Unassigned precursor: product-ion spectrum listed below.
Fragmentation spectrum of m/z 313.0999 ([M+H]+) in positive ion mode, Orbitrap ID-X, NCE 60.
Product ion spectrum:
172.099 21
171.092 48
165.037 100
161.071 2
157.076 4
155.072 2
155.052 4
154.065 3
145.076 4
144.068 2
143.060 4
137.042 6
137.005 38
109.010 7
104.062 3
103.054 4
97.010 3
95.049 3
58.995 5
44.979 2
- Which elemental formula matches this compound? C17H16N2O2S
- Top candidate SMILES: CCSc1ccc(C(=O)N2CC(=O)Nc3ccccc32)cc1
